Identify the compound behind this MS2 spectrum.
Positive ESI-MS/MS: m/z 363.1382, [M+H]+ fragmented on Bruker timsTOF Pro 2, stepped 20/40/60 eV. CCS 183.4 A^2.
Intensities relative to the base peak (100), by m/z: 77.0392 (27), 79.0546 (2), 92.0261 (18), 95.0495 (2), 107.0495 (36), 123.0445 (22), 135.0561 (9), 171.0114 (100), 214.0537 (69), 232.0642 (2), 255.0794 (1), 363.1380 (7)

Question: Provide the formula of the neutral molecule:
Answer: C18H22N2O4S
Question: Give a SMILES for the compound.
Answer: COc1ccc(S(=O)(=O)N(C)CC(=O)Nc2c(C)cccc2C)cc1
Question: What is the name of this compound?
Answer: N-(2,6-dimethylphenyl)-2-(N-methyl-4-methoxybenzenesulfonamido)acetamide
